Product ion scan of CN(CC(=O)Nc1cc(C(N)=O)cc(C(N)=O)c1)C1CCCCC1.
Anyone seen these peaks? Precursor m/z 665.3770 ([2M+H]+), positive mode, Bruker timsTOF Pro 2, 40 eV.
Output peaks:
strong [> 30 %]	333.193 [C17H25N4O3+]
medium [5–30 %]	251.114 [C11H15N4O3+]
weak [≤ 5 %]	126.127 [C8H16N+]
Ion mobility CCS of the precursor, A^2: 250.9
